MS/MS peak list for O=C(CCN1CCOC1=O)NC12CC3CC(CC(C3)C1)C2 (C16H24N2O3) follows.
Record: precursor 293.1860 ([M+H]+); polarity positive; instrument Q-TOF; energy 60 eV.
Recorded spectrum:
67.0539 7
77.0382 37
79.0538 62
81.0696 20
91.0543 26
93.0699 72
105.0699 5
107.0855 44
135.1172 100
Ion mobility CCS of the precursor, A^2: 173.7
